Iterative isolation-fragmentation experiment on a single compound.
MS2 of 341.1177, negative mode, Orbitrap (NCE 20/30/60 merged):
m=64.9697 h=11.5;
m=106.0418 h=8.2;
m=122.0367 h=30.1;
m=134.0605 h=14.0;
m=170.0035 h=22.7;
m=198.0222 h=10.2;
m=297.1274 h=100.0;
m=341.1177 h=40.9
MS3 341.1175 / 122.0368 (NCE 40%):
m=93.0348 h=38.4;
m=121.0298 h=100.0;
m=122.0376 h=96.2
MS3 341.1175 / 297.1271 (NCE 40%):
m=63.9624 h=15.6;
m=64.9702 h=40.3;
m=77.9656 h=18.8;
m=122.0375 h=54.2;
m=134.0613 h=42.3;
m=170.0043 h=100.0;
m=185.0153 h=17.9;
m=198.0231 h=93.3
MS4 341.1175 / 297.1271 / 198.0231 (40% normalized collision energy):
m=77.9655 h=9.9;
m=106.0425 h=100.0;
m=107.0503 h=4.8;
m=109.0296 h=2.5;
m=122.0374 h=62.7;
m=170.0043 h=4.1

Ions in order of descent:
C15H21N2O5S-, minus CO2 gives C14H21N2O3S-, minus C6H13N gives C8H8NO3S-
What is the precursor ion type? [M-H]-. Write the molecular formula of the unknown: C15H22N2O5S. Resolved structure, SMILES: COc1ccc(S(=O)(=O)N2CCCN(CC(=O)O)CC2)cc1C.
